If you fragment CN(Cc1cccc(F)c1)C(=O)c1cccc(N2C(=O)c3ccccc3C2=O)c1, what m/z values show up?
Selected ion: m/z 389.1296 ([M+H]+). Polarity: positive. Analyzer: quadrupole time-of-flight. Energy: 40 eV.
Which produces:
STRONG [above 30% of base peak]	109.045
MEDIUM [5-30%]	250.050 / 263.082 / 222.056
WEAK [below 5%]	83.029 / 211.056
CCS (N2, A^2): 194.3
